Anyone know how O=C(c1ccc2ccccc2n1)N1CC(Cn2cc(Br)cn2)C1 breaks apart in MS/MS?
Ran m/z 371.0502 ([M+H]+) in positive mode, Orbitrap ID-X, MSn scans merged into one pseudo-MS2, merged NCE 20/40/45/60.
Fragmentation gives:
#mz	height
128.049	295
146.060	562
158.955	205
174.055	102
216.997	664
225.102	176
241.992	558
371.049	999
